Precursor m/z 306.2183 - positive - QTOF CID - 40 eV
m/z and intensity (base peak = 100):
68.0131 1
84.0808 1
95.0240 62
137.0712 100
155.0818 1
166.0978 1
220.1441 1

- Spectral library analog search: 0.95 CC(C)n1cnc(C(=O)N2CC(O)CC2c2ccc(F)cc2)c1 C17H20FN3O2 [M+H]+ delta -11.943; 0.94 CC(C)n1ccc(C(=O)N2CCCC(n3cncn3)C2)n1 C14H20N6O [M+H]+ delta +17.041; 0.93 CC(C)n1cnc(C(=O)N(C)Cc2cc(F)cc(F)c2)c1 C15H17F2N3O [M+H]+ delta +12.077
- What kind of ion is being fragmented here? [M+H]+
- Formula: C17H27N3O2
- Interpreted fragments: 137.0712 C7H9N2O+; 95.0240 C4H3N2O+
- Give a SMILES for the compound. CC(C)n1cnc(C(=O)N2CCC(OC3CCCC3)CC2)c1
